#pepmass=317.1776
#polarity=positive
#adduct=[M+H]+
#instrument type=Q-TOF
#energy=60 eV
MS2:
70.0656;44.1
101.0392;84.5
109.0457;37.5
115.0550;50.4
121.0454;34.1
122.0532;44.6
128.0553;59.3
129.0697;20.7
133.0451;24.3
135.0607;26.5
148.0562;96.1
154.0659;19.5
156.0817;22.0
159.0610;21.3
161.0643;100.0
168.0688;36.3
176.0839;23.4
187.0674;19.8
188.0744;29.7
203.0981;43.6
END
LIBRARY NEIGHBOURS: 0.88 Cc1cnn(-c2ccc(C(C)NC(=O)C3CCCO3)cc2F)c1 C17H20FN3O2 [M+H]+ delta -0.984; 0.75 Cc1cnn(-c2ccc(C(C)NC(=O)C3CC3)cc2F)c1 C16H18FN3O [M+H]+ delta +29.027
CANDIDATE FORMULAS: C9H23ClF2N8 (+0.3 ppm), C17H21FN4O (+1.2 ppm), C14H25FN4OS (-9.4 ppm); 26 CHNOPSFCl formulas within 10 ppm
FORMULA: C17H21FN4O
FRAGMENTS: 161.0643 C10H8FN+; 148.0562 C9H7FN+; 122.0532 C8H7F+
DIAGNOSTIC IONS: 109.0457 = fluorobenzyl; 70.0656 = pyrrolinium (proline/pyrrolidine immonium)
GROUPS: amide; secondary amine; benzene ring; pyrrolidine; pyrazole; aryl fluoride
SMILES: Cc1cnn(-c2ccc(C(C)NC(=O)C3CCCN3)cc2F)c1
